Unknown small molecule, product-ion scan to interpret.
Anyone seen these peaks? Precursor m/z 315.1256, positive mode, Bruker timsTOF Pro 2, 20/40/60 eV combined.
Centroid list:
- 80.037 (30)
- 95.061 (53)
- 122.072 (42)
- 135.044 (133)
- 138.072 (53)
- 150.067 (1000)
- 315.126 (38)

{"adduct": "[M+H]+", "formula": "C16H15FN4O2", "smiles": "c1(NC(=O)C(=O)N2CCc3cccc(F)c32)cnc(CC)nc1"}
